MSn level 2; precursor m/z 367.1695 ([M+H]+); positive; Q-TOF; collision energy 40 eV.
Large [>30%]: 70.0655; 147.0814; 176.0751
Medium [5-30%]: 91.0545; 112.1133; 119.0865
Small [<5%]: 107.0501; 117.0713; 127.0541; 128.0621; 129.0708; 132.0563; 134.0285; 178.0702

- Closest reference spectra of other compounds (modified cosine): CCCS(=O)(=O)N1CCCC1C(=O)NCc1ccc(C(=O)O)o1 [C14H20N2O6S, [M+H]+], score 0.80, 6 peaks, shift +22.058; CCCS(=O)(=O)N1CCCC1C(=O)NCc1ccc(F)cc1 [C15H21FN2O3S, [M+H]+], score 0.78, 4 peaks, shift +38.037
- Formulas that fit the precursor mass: C15H27FN2O5S (-0.7 ppm), C8H22ClF3N10O (+1.0 ppm), C18H26N2O4S (+2.4 ppm), C13H24ClF5N4 (+3.4 ppm), C16H29ClFN2O2P (-4.6 ppm); 75 CHNOPSFCl formulas within 10 ppm
- Assigned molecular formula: C18H26N2O4S
- What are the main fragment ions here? 176.0751 C7H14NO2S+; 147.0814 C10H11O+; 119.0865 C9H11+; 107.0501 C7H7O+; 91.0545 C7H7+; 70.0655 C4H8N+
- Candidate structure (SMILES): N1(S(=O)(=O)CCC)CCCC1C(=O)NCCc1ccc2c(c1)CCO2
